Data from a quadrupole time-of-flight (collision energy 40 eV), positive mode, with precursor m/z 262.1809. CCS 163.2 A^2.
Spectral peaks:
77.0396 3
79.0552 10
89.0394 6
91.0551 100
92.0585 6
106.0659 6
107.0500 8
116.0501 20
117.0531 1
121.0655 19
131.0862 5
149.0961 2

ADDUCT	[M+H]+
FORMULA	C16H23NO2
SMILES	CC(C)(C(=O)O)C(NCC1CCC1)c1ccccc1
